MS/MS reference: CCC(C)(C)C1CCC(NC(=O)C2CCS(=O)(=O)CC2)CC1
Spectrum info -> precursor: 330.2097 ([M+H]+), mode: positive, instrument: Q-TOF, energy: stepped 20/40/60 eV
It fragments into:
67.0548 (7, C5H7+), 69.0703 (5, C5H9+), 71.0862 (7, C5H11+), 83.0863 (9, C6H11+), 97.1021 (22, C7H13+), 111.1177 (2, C8H15+), 133.0329 (32, C5H9O2S+), 135.0290 (2), 161.0279 (46, C6H9O3S+), 163.0255 (3), 170.1920 (5, C11H24N+), 178.0541 (18, C6H12NO3S+), 330.2106 (100, C17H32NO3S+)
Collision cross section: 188.6
